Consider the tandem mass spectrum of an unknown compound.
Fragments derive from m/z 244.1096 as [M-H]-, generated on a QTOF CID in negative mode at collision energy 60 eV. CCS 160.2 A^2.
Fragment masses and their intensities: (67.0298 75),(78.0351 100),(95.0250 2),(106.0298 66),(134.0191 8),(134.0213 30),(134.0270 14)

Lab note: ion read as [M-H]-, so M = 244.1096 + 1.0073 = 245.1169 Da.
Neutral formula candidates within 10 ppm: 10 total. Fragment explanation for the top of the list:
C13H15N3O2 +1.8 ppm, 87%
C10H16FN3O3 -2.8 ppm, 82%
C8H16ClN7 +5.3 ppm, 87%
Although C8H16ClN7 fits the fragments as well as C13H15N3O2 does, the formula is C13H15N3O2 (+1.8 ppm, RDBE 8).
Key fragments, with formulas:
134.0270 C7H4NO2-, loss of C6H10N2
106.0298 C6H4NO-, loss of C7H10N2O
78.0351 C5H4N-, loss of C8H10N2O2
67.0298 C3H3N2-, loss of C10H11NO2
Fragment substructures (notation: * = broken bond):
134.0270 *Oc1ccc(NC(*)=O)cc1
106.0298 *Nc1ccc(O*)cc1
67.0298 *n1cccn1
These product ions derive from COc1ccc(NC(=O)CCn2cccn2)cc1, molecular formula C13H15N3O2.
